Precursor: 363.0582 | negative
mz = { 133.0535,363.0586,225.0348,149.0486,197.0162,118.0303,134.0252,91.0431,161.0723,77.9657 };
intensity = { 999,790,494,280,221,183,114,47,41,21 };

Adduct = [M-H]-
Candidate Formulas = C17H17ClN2O3S (+1.7 ppm), C18H15F2O4P (-5.8 ppm), C12H14F6N2O2S (-7.0 ppm); 153 CHNOPSFCl formulas within 10 ppm
Formula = C17H17ClN2O3S
Groups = amide, sulfonamide, benzene ring, aryl chloride
Smiles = c1cc(C2CCN2S(=O)(=O)c2ccc(NC(C)=O)cc2)ccc1Cl
Instrument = Bruker timsTOF Pro 2
Collision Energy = stepped 20/40/60 eV
Ccs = 186.8
